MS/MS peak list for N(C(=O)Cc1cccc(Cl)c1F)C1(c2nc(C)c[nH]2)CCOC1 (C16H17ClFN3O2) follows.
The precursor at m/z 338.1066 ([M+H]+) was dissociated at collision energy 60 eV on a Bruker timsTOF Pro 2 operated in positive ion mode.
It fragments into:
{123.0924, 1.00}; {143.0066, 0.64}; {121.0769, 0.55}; {123.0562, 0.54}; {151.0875, 0.54}; {95.0609, 0.51}; {122.0840, 0.38}; {109.0769, 0.32}; {133.0769, 0.16}; {107.0611, 0.12}; {83.0611, 0.08}; {96.0682, 0.08}; {80.0501, 0.03}; {107.0295, 0.03}; {94.0654, 0.03}; {106.0661, 0.03}
